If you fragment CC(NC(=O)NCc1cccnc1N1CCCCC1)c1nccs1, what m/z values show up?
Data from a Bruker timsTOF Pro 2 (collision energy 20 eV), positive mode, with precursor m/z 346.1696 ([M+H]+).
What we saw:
346.1703; 20 / 218.1297; 100 / 175.1239; 8 / 163.1238; 8
Collision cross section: 179.4
